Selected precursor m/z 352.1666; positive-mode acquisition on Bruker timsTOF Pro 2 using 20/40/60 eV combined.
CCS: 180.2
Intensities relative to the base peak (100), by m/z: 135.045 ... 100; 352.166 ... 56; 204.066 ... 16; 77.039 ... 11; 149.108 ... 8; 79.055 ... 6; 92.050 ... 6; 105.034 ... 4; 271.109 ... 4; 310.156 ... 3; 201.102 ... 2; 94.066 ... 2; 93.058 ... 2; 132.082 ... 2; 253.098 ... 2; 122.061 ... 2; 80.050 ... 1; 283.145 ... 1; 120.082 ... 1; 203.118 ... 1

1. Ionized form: [M+H]+
2. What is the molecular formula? C20H21N3O3
3. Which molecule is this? (4R,5S)-4-{[(1,3-dioxaindan-4-yl)methyl]amino}-1-cyclopropyl-5-(pyridin-3-yl)pyrrolidin-2-one
4. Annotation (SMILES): c1cncc(C2C(NCc3cccc4c3OCO4)CC(=O)N2C2CC2)c1
